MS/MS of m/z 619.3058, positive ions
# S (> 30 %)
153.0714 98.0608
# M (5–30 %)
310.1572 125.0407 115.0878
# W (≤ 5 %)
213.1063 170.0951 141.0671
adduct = [2M+H]+
neutral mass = 309.1489
formula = C15H20FN3O3
fragments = 153.0714 C9H10FO+; 115.0878 C5H11N2O+; 98.0608 C5H8NO+
smiles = N1(C)CC(NC(=O)NCc2ccc(OCC)c(F)c2)CC1=O
name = 1-[(4-ethoxy-3-fluorophenyl)methyl]-3-[(3S)-1-methyl-5-oxopyrrolidin-3-yl]urea
instrument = Bruker timsTOF Pro 2
collision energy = 40 eV
ccs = 228.2
